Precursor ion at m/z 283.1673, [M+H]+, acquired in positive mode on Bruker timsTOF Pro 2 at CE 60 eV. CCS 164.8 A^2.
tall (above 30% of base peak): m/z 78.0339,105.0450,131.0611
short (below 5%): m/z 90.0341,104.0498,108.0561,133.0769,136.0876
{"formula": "C15H18N6", "precursor_ion": "C15H19N6+", "fragments": "131.0611 C8H7N2+; 105.0450 C6H5N2+", "smiles": "c1ccn2cc(CN3CCCCC3c3nc[nH]n3)nc2c1"}
